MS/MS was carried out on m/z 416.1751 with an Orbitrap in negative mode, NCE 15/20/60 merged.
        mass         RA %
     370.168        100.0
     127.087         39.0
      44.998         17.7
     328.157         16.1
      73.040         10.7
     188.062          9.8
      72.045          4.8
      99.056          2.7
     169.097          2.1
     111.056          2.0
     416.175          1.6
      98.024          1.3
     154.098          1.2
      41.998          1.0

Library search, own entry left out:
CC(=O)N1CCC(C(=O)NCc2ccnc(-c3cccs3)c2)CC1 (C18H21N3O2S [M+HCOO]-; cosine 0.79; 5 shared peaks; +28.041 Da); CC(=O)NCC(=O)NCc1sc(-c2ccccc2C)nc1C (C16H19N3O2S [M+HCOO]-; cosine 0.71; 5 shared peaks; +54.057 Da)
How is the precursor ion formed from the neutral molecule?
[M+HCOO]-
Monoisotopic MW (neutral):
371.1758
Neutral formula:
C19H22FN5O2
Functional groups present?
amide; benzene ring; piperidine; aryl fluoride
Candidate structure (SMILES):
CC(=O)NCC(=O)NC1CCN(c2ccc(-c3cccc(F)c3)nn2)CC1
